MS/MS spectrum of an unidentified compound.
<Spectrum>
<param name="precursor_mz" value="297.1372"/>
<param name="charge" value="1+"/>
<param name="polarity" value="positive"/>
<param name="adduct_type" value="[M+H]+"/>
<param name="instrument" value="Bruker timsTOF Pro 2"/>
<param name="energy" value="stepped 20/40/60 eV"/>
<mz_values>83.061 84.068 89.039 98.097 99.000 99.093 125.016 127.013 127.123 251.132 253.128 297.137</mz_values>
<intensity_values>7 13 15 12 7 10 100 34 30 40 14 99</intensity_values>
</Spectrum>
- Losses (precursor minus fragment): CH2O2 (formic acid (or H2O + CO)) to 251.132
- Formula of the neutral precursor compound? C15H21ClN2O2
- Structure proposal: CCC(C(=O)O)N1CCN(Cc2cccc(Cl)c2)CC1
- Best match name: 2-{4-[(3-chlorophenyl)methyl]piperazin-1-yl}butanoic acid
